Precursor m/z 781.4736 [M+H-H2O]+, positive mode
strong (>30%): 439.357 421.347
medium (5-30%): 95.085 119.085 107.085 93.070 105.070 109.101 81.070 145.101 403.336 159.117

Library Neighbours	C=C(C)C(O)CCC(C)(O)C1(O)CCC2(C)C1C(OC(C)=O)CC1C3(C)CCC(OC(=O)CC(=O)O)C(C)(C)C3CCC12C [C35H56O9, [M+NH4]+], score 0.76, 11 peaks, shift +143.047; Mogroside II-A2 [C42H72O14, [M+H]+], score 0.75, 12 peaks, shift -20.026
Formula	C42H70O14
Fragments	439.357 C30H47O2+, 421.347 C30H45O+, 119.085 C9H11+, 109.101 C8H13+, 107.085 C8H11+, 105.070 C8H9+, 95.085 C7H11+, 93.070 C7H9+
Class	Steroids and steroid derivatives / Steroidal glycosides
Smiles	CC(=CCCC(CO)C1CCC2(C)C3CCC4C(C)(C)C(OC5OC(CO)C(O)C(O)C5O)CC(O)C45CC35CCC12C)COC1OC(CO)C(O)C(O)C1O
Name	(24Z)-26-(Hexopyranosyloxy)-1,21-dihydroxy-9,19-cyclolanost-24-en-3-yl hexopyranoside
Instrument	Orbitrap ID-X, MSn scans merged into one pseudo-MS2
Collision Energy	merged NCE 15/20/40/60
